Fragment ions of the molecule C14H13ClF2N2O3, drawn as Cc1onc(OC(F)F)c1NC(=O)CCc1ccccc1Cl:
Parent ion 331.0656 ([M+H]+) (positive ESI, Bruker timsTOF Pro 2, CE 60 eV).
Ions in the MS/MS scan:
77.0384 40 C6H5+
89.0384 7 C7H5+
102.0459 4 C8H6+
103.0545 100 C8H7+
125.0155 42
139.0310 19 C8H8Cl+
CCS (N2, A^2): 165.1
